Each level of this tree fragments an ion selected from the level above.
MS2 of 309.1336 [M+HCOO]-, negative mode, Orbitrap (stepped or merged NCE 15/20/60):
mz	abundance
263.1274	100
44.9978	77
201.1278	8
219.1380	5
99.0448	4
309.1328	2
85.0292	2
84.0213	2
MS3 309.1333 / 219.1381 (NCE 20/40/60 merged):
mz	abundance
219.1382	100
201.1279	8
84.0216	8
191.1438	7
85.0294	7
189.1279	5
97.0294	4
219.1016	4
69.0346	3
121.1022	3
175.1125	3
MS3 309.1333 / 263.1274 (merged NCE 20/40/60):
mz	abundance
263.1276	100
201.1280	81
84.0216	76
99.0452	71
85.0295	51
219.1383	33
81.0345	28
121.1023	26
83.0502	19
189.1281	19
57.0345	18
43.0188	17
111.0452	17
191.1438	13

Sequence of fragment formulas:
C16H21O6-, minus C2H2O4 gives C14H19O2-
C16H21O6-, minus CH2O2 gives C15H19O4-
formula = C15H20O4
class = Lipids and lipid-like molecules > Prenol lipids > Terpene lactones
np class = Terpenoids; Sesquiterpenoids; Germacrane sesquiterpenoids
name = (6Z,10E)-4-hydroxy-6-(hydroxymethyl)-10-methyl-3-methylidene-3a,4,5,8,9,11a-hexahydrocyclodeca[b]furan-2-one
smiles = O1C(=O)C(=C)C2C(O)CC(CO)=CCCC(C)=CC12
main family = Asteraceae
